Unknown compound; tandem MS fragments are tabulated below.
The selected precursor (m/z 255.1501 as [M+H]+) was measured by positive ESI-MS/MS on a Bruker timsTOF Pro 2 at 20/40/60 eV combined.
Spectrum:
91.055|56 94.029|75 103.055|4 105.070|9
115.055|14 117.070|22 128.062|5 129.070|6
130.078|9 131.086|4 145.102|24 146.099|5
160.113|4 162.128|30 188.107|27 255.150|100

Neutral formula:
C16H18N2O
What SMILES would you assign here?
O=C(c1cc[nH]c1)N1CCC(c2ccccc2)CC1
